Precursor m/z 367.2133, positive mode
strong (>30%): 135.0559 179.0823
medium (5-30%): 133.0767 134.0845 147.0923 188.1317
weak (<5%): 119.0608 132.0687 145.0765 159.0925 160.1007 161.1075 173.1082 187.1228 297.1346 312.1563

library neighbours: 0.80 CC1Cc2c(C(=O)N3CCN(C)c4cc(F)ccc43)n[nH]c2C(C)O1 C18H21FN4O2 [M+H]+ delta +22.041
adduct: [M+H]+
neutral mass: 366.2056
formula: C21H26N4O2
precursor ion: C21H27N4O2+
fragments: 188.1317 C12H16N2+, 179.0823 C9H11N2O2+, 147.0923 C9H11N2+, 135.0559 C7H7N2O+, 133.0767 C8H9N2+
smiles: CC1Cc2c(C(=O)N3CCN(CC4CC4)c4ccccc43)n[nH]c2C(C)O1
instrument: Bruker timsTOF Pro 2
collision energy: 40 eV
ccs: 186.4
